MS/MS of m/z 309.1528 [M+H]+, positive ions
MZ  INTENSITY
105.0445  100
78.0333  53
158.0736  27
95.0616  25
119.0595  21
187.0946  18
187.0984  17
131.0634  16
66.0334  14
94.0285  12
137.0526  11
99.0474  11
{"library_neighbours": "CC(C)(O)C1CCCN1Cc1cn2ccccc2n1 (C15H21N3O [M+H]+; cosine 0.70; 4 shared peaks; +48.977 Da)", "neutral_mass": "308.1449", "formula": "C15H18F2N4O", "smiles": "c1cc(N2CCC(F)(F)C(CO)C2)nc(-n2cc(C)cn2)c1", "name": "{4,4-difluoro-1-[6-(4-methyl-1H-pyrazol-1-yl)pyridin-2-yl]piperidin-3-yl}methanol", "instrument": "Bruker timsTOF Pro 2", "collision_energy": "60 eV", "ccs": "164.6"}
